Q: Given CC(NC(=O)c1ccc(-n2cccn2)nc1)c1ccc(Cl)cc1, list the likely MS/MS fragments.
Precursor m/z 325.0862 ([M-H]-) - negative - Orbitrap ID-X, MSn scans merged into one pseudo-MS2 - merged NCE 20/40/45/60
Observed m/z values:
moderate, 5–30 %:
50.0035 [C3N-]	66.0349	94.0298
major, > 30 %:
67.0296 [C3H3N2-]	93.0459 [C5H5N2-]	117.0458 [C7H5N2-]	144.0565 [C8H6N3-]	325.0850 [C17H14ClN4O-]
